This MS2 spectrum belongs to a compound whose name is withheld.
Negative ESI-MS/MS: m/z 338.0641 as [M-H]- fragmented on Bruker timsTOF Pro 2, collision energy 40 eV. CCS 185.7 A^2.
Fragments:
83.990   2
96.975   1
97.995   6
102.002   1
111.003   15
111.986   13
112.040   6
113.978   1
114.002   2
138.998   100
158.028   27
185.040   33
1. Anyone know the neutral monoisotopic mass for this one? 339.0711
2. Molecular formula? C14H17N3O3S2
3. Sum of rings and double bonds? 8
4. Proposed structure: CCOC(=O)Cc1csc(NC(=O)NCCc2cccs2)n1
